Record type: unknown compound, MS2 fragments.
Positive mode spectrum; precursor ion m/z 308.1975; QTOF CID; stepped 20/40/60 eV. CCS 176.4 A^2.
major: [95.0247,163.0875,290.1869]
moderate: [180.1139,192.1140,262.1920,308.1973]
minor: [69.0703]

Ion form [M+H]+; neutral M computed as 308.1975 - 1.0073 = 307.1902.
Candidate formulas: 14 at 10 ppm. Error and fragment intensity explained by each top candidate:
C16H25N3O3 +2.1 ppm, 100%
C11H26ClN7O +4.8 ppm, 77%
C10H26N7O2P +5.4 ppm, 54%
The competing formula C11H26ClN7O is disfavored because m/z 262.1920, explained by C16H25N3O3 as C15H24N3O+, is not a subformula ion of it.
Fragments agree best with C16H25N3O3, which has 6 rings plus double bonds and a +2.1 ppm error.
MS2 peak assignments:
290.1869 C16H24N3O2+, loss of water (H2O)
262.1920 C15H24N3O+, loss of formic acid (or H2O + CO) (CH2O2)
192.1140 C10H14N3O+, loss of C6H12O2
163.0875 C9H11N2O+, loss of C7H15NO2
95.0247 C4H3N2O+, loss of C12H23NO2
Each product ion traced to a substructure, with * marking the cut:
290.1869 *C(=O)C(CC)(CC)CNC(=O)c1ccn(C2CCCC2)n1
262.1920 *C(CC)(CC)CNC(=O)c1ccn(C2CCCC2)n1
192.1140 *CNC(=O)c1ccn(C2CCCC2)n1
163.0875 *C(=O)c1ccn(C2CCCC2)n1
The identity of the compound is CCC(CC)(CNC(=O)c1ccn(C2CCCC2)n1)C(=O)O, formula C16H25N3O3.
